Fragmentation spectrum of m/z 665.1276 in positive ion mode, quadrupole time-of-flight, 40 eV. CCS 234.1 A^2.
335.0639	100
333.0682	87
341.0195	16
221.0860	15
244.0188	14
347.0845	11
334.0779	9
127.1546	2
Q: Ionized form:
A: [2M+H]+
Q: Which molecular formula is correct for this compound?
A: C13H17ClN2O4S
Q: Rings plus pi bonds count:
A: 6
Q: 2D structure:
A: CN(CC(=O)O)CC1CN(C(=O)c2ccc(Cl)s2)CCO1
Q: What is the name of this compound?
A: 2-({[4-(5-chlorothiophene-2-carbonyl)morpholin-2-yl]methyl}(methyl)amino)acetic acid
